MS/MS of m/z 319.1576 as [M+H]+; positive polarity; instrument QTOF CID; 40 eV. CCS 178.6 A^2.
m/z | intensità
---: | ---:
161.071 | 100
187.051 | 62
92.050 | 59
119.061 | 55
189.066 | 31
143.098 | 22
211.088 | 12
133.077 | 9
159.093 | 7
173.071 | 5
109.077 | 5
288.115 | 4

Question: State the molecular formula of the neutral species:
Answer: C16H19FN4O2
Question: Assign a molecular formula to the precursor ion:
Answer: C16H20FN4O2+
Question: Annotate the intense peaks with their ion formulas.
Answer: 189.066 C10H9N2O2+, 187.051 C10H7N2O2+, 161.071 C9H9N2O+, 119.061 C7H7N2+, 92.050 C6H6N+
Question: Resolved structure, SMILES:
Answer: CNCC1CC(F)CN1C(=O)c1cnc2ccc(C)cn2c1=O
